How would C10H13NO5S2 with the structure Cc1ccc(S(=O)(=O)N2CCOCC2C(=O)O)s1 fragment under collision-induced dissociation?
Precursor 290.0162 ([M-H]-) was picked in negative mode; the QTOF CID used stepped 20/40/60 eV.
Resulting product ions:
m/z	rel_int
97.012	76
113.006	6
160.974	47
176.969	28
202.000	100
290.017	10
